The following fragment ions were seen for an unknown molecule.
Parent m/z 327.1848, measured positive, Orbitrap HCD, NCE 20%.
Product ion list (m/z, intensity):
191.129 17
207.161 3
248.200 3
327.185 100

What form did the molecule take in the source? [M+H]+
Formula: C15H26N4O2S
Groups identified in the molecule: sulfone, pyrrolidine
Structure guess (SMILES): C=CCn1c(CS(C)(=O)=O)nnc1N1CCC(C(C)(C)C)C1
